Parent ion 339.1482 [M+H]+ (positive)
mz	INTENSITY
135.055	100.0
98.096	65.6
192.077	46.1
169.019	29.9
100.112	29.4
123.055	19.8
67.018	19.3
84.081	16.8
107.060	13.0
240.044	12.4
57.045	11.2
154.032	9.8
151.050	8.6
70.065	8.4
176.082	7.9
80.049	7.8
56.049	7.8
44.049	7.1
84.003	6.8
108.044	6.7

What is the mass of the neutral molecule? 338.1413
Candidate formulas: C13H24FN2O5P (+0.7 ppm), C15H22N4O3S (-1.0 ppm), C15H28ClO4P (-1.3 ppm), C15H25ClF2N2S (+4.2 ppm); 23 CHNOPSFCl formulas within 5 ppm
Which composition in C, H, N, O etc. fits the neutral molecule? C15H22N4O3S
Assign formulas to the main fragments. 169.019 C7H7NO2S+, 100.112 C6H14N+, 98.096 C6H12N+
Characteristic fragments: 84.081 = tetrahydropyridinium (piperidine type)
Proposed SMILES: Cc1nnc(-c2c(C)[nH]c(C)c2S(=O)(=O)N2CCCC(C)C2)o1
Which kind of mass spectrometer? Orbitrap ID-X
CE: NCE 60%
